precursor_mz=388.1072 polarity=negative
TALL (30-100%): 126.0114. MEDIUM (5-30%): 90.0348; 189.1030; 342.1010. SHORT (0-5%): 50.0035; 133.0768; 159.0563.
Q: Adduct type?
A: [M+HCOO]-
Q: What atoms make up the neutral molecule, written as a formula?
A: C18H18ClN3O2
Q: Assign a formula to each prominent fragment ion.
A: 342.1010 C18H17ClN3O2-, 189.1030 C11H13N2O-, 126.0114 C6H5ClN-
Q: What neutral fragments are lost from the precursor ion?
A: CH2O2 (formic acid from the adduct) to 342.1010
Q: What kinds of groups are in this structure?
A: lactam; urea; benzene ring; aryl chloride
Q: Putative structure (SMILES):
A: O=C(Nc1cccc(N2CCCCC2=O)c1)Nc1ccccc1Cl
Q: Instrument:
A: Orbitrap ID-X, MSn scans merged into one pseudo-MS2
Q: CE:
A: stepped or merged NCE 15/20/40/60
